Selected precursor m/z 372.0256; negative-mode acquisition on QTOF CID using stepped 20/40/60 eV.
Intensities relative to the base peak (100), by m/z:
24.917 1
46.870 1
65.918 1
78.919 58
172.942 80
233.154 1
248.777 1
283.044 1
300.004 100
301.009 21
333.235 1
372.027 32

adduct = [M-H]-
formula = C15H17BrFNO4
smiles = O=C(O)CCN(C(=O)c1cc(Br)ccc1F)C1CCOCC1
name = 3-[1-(5-bromo-2-fluorophenyl)-N-(oxan-4-yl)formamido]propanoic acid
